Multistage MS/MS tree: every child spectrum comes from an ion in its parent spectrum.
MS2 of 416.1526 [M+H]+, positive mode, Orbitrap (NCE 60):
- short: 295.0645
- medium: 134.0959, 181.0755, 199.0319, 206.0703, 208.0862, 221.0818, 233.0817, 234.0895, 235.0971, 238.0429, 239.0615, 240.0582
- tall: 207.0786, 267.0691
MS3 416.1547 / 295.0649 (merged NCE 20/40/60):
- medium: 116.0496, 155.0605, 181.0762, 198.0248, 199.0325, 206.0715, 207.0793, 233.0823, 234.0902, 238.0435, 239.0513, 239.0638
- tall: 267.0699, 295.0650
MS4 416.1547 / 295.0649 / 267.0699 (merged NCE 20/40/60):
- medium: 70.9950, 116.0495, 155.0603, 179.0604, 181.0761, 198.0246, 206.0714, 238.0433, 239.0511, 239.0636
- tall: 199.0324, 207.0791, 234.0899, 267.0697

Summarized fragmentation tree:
C23H22N5OS+, minus C8H11N gives C15H11N4OS+, minus CO gives C14H11N4S+
Q: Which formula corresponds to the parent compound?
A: C23H21N5OS
Q: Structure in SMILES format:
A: Cc1ccc(NC(=O)CSc2ccc(-c3ccc(-n4cccn4)cc3)nn2)c(C)c1
